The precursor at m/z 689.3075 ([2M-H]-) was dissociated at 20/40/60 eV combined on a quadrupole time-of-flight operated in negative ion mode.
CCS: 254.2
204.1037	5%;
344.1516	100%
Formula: C19H23NO5
Smiles: O=C(O)C1CCC(C(=O)N2CCCC2c2cccc3c2OCCO3)C1
